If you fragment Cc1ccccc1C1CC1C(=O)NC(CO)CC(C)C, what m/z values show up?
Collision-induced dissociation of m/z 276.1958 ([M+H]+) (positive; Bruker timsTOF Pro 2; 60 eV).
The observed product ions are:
BIG PEAKS: 91.054 [C7H7+]	115.055 [C9H7+]	116.062 [C9H8+]	144.058 [C10H8O+]. MID-SIZE PEAKS: 129.070 [C10H9+]	131.086 [C10H11+]	141.071 [C11H9+]. SMALL PEAKS: 105.070 [C8H9+]	128.062 [C10H8+]	139.055 [C11H7+].
